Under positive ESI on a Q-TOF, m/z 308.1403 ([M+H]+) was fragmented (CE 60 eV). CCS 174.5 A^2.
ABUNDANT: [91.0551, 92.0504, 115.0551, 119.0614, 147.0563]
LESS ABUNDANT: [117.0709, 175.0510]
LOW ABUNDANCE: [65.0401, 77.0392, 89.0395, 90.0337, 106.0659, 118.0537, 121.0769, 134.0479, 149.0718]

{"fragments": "147.0563 C8H7N2O+; 119.0614 C7H7N2+; 115.0551 C9H7+", "formula": "C18H17N3O2", "rdbe": "12", "groups": "amide, benzene ring, imidazole", "smiles": "O=c1[nH]c2ccc(C(=O)NCC3Cc4ccccc43)cc2n1C"}
